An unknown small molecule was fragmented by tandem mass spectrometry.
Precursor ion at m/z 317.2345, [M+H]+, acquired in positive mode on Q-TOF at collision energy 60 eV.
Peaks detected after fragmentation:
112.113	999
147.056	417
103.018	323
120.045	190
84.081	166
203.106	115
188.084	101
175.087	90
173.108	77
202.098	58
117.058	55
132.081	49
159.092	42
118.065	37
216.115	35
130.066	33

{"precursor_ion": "C18H29N4O+", "formula": "C18H28N4O", "smiles": "NC(=O)c1ccc(N2CCN(CCN3CCCCC3)CC2)cc1"}
